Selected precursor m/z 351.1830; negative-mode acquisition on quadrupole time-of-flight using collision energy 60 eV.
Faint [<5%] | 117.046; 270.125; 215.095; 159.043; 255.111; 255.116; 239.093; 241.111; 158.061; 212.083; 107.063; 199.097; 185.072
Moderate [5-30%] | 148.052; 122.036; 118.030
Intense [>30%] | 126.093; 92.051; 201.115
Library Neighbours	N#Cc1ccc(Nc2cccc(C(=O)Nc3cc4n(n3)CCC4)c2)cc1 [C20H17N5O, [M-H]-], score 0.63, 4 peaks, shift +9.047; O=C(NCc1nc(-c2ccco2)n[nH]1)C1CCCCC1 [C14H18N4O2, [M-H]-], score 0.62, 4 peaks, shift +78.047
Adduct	[M-H]-
Neutral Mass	352.1899
Formula	C20H24N4O2
Fragments	201.115 C11H13N4-, 126.093 C7H12NO-, 92.051 C6H6N-
Smiles	O=C(Nc1cc2n(n1)CCC2)c1cccc(NC(=O)C2CCCCC2)c1
